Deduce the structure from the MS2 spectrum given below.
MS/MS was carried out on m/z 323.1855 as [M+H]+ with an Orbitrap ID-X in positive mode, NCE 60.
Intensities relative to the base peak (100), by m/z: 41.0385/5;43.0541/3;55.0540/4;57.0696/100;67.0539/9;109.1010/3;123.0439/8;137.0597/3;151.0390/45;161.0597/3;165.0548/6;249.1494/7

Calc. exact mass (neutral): 322.1780
What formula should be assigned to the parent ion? C18H27O5+
What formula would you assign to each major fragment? 249.1494 C15H21O3+; 165.0548 C9H9O3+; 151.0390 C8H7O3+; 123.0439 C7H7O2+; 67.0539 C5H7+; 57.0696 C4H9+; 55.0540 C4H7+; 41.0385 C3H5+
Parent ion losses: C3H6O2 (C3H6O2 (methyl acetate or propionic acid)) to 249.1494
Are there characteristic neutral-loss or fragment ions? 57.0696 = butyl cation
MolecularFormula: C18H26O5
Identify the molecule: Cytosporone b
Best-matching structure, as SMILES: CCCCCCCC(=O)c1c(O)cc(O)cc1CC(=O)OCC
Producer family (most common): Diaporthaceae
